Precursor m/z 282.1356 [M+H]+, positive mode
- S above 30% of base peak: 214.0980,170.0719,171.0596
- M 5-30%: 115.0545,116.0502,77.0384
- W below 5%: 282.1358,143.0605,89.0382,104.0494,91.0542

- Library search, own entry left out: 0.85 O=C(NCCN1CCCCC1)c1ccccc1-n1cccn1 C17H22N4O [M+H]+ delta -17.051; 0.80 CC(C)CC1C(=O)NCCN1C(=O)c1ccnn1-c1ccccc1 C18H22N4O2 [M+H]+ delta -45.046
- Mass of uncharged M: 281.1277
- Best-fit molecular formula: C15H15N5O
- Diagnostic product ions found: 77.0384 = phenyl
- Structure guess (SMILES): c1cccc(-c2cc(C(=O)NCCn3ccnc3)n[nH]2)c1
- Give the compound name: N-[2-(1H-imidazol-1-yl)ethyl]-5-phenyl-1H-pyrazole-3-carboxamide
- Instrument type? Bruker timsTOF Pro 2
- CE: 20/40/60 eV combined
- Collision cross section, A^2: 171.7
